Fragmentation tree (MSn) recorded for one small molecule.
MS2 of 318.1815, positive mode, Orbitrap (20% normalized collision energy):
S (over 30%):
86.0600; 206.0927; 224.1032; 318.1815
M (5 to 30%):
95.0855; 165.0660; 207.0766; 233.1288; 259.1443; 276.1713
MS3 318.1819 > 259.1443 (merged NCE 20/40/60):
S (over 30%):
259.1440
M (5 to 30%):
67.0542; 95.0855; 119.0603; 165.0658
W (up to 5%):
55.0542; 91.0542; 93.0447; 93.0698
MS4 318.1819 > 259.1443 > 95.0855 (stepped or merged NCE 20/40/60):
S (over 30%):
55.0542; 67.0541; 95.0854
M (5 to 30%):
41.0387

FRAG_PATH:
C17H24N3O3+ -(C2H5NO)-> C15H19N2O2+ -(C8H8N2O2)-> C7H11+
Adduct: [M+H]+
Formula: C17H23N3O3
Smiles: CC(=O)N1CCN(c2cccc(C(=O)O)n2)CC12CCCCC2
